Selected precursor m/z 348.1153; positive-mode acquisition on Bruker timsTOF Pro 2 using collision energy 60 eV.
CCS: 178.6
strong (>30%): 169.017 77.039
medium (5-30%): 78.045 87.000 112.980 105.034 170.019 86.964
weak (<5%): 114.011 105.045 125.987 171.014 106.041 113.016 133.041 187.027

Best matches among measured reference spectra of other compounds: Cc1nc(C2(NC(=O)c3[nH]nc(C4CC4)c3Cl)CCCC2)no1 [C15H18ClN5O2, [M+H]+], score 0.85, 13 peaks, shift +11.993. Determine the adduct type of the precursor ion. [M+H]+. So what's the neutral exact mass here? 347.1070. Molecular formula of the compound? C14H22ClN3O3S. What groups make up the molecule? amide; sulfone; pyrazole; aryl chloride. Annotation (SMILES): CCC(CC)(CNC(=O)c1[nH]nc(C2CC2)c1Cl)S(C)(=O)=O.
